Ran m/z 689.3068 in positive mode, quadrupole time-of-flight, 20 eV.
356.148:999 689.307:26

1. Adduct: [2M+Na]+
2. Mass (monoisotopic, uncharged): 333.1576
3. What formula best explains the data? C18H23NO5
4. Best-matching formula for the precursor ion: C36H46N2NaO10+
5. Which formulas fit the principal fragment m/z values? 356.148 C18H23NNaO5+
